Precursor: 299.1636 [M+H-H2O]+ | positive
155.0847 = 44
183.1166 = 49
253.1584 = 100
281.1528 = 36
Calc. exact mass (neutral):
316.1675
What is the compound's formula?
C19H24O4
What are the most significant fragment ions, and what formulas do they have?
281.1528 C19H21O2+, 253.1584 C18H21O+, 183.1166 C14H15+, 155.0847 C12H11+
What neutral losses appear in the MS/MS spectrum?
H2O (water) to 281.1528, CH2O2 (formic acid (or H2O + CO)) to 253.1584
RDBE:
8
Predicted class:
Carboxylic acids and derivatives / Dicarboxylic acids and derivatives
In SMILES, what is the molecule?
C=CC1(C)C=C2C(=O)OC(=O)C3=C(CCCC3(C)C)C2(O)CC1
MS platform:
Orbitrap ID-X
CE:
NCE 30
